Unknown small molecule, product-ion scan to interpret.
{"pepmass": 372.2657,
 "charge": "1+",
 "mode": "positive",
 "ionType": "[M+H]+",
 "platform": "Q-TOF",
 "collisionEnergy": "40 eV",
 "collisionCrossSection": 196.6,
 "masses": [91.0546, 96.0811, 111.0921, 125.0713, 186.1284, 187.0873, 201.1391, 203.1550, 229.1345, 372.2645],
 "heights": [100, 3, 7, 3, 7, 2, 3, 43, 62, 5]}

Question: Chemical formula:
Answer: C22H33N3O2
Question: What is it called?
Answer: rac-(3aR,6aR)-1-benzyl-N-[(4-methoxycyclohexyl)methyl]-octahydropyrrolo[3,4-b]pyrrole-5-carboxamide
Question: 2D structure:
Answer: COC1CCC(CNC(=O)N2CC3CCN(Cc4ccccc4)C3C2)CC1
